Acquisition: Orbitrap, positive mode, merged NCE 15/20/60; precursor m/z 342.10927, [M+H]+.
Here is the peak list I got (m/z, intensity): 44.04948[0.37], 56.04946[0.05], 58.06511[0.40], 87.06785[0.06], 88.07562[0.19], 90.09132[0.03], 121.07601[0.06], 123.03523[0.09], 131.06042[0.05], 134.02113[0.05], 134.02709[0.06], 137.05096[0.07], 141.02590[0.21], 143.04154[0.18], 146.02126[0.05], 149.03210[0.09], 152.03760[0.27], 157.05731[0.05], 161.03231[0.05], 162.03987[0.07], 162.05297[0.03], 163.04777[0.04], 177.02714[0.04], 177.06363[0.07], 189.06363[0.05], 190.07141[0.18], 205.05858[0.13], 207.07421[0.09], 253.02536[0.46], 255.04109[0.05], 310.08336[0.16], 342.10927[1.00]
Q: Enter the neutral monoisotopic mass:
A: 341.1021
Q: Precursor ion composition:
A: C12H19F3N3O3S+
Q: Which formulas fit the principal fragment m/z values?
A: 253.02536 C8H8F3N2O2S+; 58.06511 C3H8N+; 44.04948 C2H6N+
Q: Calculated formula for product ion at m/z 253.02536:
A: C8H8F3N2O2S+
Q: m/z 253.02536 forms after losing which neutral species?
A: C4H11NO
Q: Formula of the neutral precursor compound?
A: C12H18F3N3O3S
Q: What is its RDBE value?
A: 4
Q: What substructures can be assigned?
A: methoxy; aniline nitrogen; sulfonamide; pyridine; trifluoromethyl
Q: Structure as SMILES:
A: CCNc1ncc(S(=O)(=O)N(C)CCOC)cc1C(F)(F)F
